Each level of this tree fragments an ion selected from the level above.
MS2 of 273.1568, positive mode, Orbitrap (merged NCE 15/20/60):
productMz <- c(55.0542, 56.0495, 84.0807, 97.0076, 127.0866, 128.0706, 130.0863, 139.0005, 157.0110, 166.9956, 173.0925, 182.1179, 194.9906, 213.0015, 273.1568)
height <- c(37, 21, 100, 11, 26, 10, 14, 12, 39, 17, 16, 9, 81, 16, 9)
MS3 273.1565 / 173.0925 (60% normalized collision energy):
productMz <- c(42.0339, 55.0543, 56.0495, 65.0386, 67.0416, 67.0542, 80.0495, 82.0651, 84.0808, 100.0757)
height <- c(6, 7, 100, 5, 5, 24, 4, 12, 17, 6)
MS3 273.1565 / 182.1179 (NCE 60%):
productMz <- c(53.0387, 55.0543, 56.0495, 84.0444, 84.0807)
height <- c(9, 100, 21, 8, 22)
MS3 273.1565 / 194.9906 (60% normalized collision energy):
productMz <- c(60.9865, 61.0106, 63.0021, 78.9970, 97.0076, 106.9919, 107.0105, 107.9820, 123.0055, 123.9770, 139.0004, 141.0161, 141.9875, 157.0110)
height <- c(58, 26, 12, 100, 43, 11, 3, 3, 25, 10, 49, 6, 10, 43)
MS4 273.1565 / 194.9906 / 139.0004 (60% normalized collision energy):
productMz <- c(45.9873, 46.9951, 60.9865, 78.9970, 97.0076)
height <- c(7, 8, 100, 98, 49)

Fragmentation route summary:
C11H21N4O4+, minus C4H8N2O gives C7H13N2O3+
C11H21N4O4+, minus CH5N3O2 gives C10H16NO2+
ADDUCT	[M+H]+
FORMULA	C11H20N4O4
SMILES	C(CCCC(N)C(=O)O)NC(=O)OCCC1(C)N=N1
